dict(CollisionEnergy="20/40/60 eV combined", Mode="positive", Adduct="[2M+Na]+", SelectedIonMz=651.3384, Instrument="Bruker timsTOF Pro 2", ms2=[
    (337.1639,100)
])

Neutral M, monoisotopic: 314.1743. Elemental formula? C17H22N4O2.
